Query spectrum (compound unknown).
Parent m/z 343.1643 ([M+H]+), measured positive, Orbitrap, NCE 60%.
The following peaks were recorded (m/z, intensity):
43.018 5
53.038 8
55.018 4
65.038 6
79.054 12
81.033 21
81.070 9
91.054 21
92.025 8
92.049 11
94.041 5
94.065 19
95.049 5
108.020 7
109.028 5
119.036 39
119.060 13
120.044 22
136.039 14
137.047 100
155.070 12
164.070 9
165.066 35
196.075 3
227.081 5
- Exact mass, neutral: 342.1580
- Ion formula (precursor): C19H23N2O4+
- Formula: C19H22N2O4
- Resolved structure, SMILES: c1ccc(NN=Cc2ccc(OC(C)C)c(OCC)c2)c(C(=O)O)c1
